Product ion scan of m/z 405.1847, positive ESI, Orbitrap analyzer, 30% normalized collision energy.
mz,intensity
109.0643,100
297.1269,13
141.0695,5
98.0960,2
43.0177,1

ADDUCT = [M+H]+
FORMULA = C21H28N2O4S
FRAGMENTS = 297.1269 C14H21N2O3S+; 109.0643 C7H9O+
SMILES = CC(=O)c1cccc(S(=O)(=O)NCC2CCN(Cc3cc(C)oc3C)CC2)c1
